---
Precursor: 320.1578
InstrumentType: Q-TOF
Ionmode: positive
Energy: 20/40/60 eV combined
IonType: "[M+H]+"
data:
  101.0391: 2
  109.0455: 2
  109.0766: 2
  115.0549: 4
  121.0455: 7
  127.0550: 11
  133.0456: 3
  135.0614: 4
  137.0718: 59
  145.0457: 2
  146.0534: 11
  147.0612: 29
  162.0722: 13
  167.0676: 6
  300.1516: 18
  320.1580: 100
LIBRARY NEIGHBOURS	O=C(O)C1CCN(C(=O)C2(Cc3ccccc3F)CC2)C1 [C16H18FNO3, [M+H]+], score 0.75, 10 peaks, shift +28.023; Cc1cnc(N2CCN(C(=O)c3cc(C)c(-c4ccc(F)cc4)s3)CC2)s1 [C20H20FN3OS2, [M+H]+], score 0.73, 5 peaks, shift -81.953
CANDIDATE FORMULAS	C9H21ClF3N7 (+1.9 ppm), C17H19F2N3O (+2.8 ppm), C14H26ClN3OS (+6.3 ppm), C14H23F2N3OS (-7.7 ppm); 30 CHNOPSFCl formulas within 10 ppm
FORMULA	C17H19F2N3O
FRAGMENTS	300.1516 C17H19FN3O+; 167.0676 C10H9F2+; 137.0718 C7H9N2O+
NAME	4-[3-fluoro-3-(4-fluorophenyl)pyrrolidine-1-carbonyl]-1,3,5-trimethyl-1H-pyrazole
SMILES	Cc1nn(C)c(C)c1C(=O)N1CCC(F)(c2ccc(F)cc2)C1
